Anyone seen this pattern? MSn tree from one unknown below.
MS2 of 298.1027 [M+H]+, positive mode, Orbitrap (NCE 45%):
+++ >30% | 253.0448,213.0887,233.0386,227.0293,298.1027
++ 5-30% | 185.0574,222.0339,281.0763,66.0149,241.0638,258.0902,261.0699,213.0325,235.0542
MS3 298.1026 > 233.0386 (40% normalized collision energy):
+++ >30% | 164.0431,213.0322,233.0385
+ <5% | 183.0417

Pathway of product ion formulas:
C13H14F6N+ -(C2H8FN)-> C11H6F5+
1. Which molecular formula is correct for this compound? C13H13F6N
2. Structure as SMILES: FC(F)(F)c1cc(C2CCCCN2)cc(C(F)(F)F)c1
